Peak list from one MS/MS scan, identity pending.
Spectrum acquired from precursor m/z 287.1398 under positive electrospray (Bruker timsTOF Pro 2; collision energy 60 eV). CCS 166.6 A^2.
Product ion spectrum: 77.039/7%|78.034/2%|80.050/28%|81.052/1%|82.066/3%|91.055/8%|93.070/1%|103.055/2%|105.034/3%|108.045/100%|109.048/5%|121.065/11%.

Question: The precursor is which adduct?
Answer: [M+H]+
Question: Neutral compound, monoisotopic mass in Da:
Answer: 286.1317
Question: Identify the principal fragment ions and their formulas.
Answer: 121.065 C8H9O+; 108.045 C6H6NO+; 91.055 C7H7+; 82.066 C5H8N+; 80.050 C5H6N+; 77.039 C6H5+
Question: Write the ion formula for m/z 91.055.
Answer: C7H7+
Question: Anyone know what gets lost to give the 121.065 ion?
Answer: C8H10N2O2
Question: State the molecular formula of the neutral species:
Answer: C16H18N2O3
Question: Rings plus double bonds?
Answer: 9
Question: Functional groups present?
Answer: ester, amide, methoxy, benzene ring
Question: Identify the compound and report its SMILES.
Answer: COC(=O)CC(NC(=O)c1c[nH]cc1C)c1ccccc1
